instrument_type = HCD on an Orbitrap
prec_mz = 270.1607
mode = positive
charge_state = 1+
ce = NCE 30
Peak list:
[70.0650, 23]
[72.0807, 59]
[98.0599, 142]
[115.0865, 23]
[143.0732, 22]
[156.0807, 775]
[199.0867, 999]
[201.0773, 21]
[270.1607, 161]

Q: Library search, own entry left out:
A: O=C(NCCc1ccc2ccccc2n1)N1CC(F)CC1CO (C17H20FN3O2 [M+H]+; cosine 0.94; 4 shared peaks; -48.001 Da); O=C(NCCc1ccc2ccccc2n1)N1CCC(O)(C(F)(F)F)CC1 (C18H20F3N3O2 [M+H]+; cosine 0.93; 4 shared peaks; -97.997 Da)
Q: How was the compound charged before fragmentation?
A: [M+H]+
Q: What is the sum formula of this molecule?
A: C16H19N3O
Q: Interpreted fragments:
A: 199.0867 C12H11N2O+, 156.0807 C11H10N+, 98.0599 C5H8NO+, 72.0807 C4H10N+
Q: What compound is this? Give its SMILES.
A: O=C(NCCc1ccc2ncccc2c1)N1CCCC1
